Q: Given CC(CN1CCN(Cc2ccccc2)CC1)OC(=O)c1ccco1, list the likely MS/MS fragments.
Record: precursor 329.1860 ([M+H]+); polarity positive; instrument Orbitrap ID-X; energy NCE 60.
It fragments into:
<productMz>70.0652 72.0808 84.0809 91.0544 95.0130 97.0762 98.0966 126.1155</productMz>
<int>10 8 8 100 48 9 13 11</int>
<ion>"C4H8N+" "C4H10N+" "C5H10N+" "C7H7+" "C5H3O2+" "C5H9N2+" "C6H12N+" "C7H14N2+"</ion>
